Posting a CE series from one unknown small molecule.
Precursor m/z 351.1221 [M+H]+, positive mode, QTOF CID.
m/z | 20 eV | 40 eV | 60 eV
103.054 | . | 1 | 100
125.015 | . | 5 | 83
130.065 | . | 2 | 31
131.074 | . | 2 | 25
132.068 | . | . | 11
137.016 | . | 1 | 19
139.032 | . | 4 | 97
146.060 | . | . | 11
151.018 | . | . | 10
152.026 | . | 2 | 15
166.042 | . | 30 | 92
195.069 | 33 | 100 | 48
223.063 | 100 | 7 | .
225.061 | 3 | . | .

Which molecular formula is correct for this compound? C16H19ClN4O3
SMILES: C(Cc1noc(CN2CCNC(=O)C2c2ccccc2Cl)n1)OC
